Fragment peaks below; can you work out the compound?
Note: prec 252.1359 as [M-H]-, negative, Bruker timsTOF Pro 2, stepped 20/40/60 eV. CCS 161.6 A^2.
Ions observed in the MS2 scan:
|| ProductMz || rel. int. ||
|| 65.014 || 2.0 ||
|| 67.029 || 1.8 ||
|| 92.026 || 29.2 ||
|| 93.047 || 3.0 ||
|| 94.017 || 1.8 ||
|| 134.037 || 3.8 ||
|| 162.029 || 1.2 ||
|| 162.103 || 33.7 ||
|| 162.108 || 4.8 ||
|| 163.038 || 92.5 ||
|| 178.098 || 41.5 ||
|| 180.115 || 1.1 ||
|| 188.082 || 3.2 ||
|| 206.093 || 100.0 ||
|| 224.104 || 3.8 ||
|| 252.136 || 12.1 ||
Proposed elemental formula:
C12H19N3O3
Putative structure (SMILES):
CCOC(=O)C(C)(NC(=O)c1cc[nH]n1)C(C)C
